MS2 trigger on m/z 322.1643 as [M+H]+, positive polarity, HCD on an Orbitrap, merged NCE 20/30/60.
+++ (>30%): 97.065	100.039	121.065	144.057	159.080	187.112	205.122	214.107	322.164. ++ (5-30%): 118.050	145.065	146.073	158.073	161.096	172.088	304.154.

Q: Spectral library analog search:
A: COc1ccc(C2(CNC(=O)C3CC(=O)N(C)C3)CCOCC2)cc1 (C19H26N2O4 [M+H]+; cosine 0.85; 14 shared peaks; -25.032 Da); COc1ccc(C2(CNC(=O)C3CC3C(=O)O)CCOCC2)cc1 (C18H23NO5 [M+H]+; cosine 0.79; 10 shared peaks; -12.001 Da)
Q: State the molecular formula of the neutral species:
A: C17H23NO5
Q: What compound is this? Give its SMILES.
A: COc1ccc(C2(CNC(=O)CCC(=O)O)CCOCC2)cc1
